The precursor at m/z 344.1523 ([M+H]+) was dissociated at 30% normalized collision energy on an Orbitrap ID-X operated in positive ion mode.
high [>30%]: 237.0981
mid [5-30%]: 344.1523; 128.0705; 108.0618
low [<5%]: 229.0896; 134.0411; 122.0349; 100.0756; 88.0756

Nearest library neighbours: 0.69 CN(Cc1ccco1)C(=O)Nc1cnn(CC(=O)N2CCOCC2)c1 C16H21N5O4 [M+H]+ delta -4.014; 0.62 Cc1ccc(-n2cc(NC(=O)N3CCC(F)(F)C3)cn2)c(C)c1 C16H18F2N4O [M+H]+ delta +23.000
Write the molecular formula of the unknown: C14H19F2N5O3
Which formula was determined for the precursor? C14H20F2N5O3+
MS2 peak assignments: 237.0981 C10H13N4O3+, 128.0705 C6H10NO2+, 108.0618 C4H8F2N+
Resolved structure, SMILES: O=C(Cn1cc(NC(=O)N2CCC(F)(F)C2)cn1)N1CCOCC1
